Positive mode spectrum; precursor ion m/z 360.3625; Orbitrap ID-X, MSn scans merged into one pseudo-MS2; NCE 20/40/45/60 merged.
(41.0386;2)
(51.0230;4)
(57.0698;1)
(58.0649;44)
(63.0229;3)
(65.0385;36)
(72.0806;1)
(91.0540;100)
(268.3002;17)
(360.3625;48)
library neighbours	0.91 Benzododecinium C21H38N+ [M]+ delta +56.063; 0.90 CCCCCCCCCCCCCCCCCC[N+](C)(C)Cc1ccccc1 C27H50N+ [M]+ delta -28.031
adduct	[M]+
formula	C25H46N+
fragments	268.3002 C18H38N+; 91.0540 C7H7+; 58.0649 C3H8N+
smiles	c1ccc(C[N+](C)(C)CCCCCCCCCCCCCCCC)cc1
name	Cetalkonium
